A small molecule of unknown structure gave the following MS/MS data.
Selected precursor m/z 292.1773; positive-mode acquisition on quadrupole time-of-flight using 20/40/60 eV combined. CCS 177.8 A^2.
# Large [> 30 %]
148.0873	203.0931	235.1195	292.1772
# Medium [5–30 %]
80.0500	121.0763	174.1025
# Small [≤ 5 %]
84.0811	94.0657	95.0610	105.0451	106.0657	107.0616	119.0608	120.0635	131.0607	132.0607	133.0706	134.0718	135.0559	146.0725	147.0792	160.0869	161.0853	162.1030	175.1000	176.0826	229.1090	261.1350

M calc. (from [M+H]+): 292.1773 - 1.0073 = 291.1700 Da
A 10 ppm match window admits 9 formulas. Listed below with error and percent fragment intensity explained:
C14H21N5O2 +1.7 ppm, 96%
C11H22FN5O3 -2.2 ppm, 7%
C14H29NOS2 +3.3 ppm, 53%
C9H22ClN9 +4.7 ppm, 57%
C9H21F4N5O +6.2 ppm, 16%
Fragment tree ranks C14H21N5O2 first (+1.7 ppm, RDBE 7).
Fragment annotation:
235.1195 C11H15N4O2+, loss of C3H7N
203.0931 C10H11N4O+, loss of C4H11NO
174.1025 C10H12N3+, loss of C4H10N2O2
148.0873 C8H10N3+, loss of C6H12N2O2
121.0763 C7H9N2+, loss of C7H13N3O2
The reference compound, COC(=O)N1CCc2nc(N3CCN(C)CC3)ncc2C1, has the formula C14H21N5O2.
